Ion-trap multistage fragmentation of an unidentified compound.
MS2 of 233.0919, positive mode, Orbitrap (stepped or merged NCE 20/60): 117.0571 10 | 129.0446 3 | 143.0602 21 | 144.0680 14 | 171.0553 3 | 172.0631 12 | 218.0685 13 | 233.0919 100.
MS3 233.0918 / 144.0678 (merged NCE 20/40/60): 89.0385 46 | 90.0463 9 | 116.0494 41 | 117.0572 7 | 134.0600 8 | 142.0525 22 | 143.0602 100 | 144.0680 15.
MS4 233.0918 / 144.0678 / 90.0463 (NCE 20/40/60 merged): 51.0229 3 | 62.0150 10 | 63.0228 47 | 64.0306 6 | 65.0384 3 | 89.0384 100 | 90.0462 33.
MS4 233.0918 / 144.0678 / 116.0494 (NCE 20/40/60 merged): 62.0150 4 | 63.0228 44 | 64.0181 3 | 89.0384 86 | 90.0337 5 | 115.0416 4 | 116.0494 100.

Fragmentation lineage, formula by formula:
C12H13N2O3+, minus C3H5O3 gives C9H8N2+, minus C2H2N2 gives C7H6+
C12H13N2O3+, minus C3H5O3 gives C9H8N2+, minus CH2N gives C8H6N+
Adduct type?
[M+H]+
Best-fit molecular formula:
C12H12N2O3
Structure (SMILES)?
c1(-n2cnc(C(=O)O)c2)cc(C)ccc1OC
